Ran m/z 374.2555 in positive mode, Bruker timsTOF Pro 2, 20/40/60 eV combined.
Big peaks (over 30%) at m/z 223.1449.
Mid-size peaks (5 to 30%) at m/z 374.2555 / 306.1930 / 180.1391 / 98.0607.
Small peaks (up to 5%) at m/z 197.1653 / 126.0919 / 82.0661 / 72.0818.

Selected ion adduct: [M+H]+. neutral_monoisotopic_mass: 373.2478. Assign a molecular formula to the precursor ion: C20H32N5O2+. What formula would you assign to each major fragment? 306.1930 C15H24N5O2+; 223.1449 C12H19N2O2+; 180.1391 C11H18NO+; 126.0919 C7H12NO+; 98.0607 C5H8NO+. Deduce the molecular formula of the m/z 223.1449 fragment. C12H19N2O2+. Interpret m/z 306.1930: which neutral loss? C5H8. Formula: C20H31N5O2. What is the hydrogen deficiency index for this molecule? 8. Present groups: amide; urea; piperidine; pyrrolidine; pyrazole. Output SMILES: CC(C1CC1)n1cc(NC(=O)N2CCC(CC(=O)N3CCCC3)CC2)cn1. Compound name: N-[1-(1-cyclopropylethyl)-1H-pyrazol-4-yl]-4-[2-oxo-2-(pyrrolidin-1-yl)ethyl]piperidine-1-carboxamide.
